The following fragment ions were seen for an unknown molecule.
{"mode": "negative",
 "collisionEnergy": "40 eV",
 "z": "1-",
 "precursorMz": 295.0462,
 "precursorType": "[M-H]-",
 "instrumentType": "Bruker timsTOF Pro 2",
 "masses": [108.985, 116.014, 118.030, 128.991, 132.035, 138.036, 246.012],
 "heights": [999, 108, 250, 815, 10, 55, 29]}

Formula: C14H11ClF2N2O
Smiles: NC(=O)c1ccc(NCc2ccc(Cl)c(F)c2)cc1F
